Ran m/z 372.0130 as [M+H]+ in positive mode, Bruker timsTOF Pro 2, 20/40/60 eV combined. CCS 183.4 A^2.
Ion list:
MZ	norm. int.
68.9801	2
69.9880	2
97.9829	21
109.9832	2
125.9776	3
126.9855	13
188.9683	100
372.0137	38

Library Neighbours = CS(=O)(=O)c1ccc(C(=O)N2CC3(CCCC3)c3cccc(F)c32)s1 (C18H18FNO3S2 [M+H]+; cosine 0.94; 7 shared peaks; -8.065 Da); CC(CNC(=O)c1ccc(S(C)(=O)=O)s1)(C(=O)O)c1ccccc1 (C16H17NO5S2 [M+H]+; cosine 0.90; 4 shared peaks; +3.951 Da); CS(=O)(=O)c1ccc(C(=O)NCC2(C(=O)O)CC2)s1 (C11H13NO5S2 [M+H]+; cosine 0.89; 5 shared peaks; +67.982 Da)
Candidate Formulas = C15H14ClNO4S2 (+1.2 ppm), C21H9NO2S2 (-4.7 ppm), C9H14F4NO4PS2 (+5.2 ppm), C11H16ClFN3O2PS2 (-9.9 ppm); 155 CHNOPSFCl formulas within 10 ppm
Formula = C15H14ClNO4S2
Fragments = 188.9683 C6H5O3S2+
Smiles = CC1CN(C(=O)c2ccc(S(C)(=O)=O)s2)c2cccc(Cl)c2O1
